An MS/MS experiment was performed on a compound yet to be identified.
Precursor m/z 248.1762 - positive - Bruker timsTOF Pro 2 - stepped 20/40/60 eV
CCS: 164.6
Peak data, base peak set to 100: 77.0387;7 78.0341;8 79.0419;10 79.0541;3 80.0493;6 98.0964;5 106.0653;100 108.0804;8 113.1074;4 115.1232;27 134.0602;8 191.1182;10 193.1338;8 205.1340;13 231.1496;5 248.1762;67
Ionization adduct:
[M+H]+
Determine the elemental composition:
C14H21N3O
Translate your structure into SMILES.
CC1CN(C(=O)C(C)c2cccnc2)CC(C)N1
